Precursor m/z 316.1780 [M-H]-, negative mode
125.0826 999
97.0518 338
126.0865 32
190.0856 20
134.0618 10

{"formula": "C16H23N5O2", "fragments": "125.0826 C5H9N4-, 97.0518 C3H5N4-", "rdbe": "8", "smiles": "c1cccc(C(CCCO)NC(=O)Nc2nc(C)nn2CC)c1", "instrument": "Bruker timsTOF Pro 2", "collision_energy": "20 eV", "ccs": "257.5"}
